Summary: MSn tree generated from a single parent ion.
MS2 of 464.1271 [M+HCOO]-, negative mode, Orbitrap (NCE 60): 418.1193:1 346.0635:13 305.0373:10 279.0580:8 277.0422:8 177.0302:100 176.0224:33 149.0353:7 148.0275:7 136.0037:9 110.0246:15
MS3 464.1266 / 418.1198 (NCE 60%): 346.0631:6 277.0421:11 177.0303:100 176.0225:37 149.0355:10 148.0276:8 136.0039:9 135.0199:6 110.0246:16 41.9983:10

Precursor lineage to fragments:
C21H20F2N3O7-, minus CH2O2 gives C20H18F2N3O5-
Empirical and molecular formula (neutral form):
C20H19F2N3O5
Proposed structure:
CC1CCOC2Cn3cc(C(=O)NCc4ccc(F)cc4F)c(=O)c(O)c3C(=O)N12
Which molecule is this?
Dolutegravir
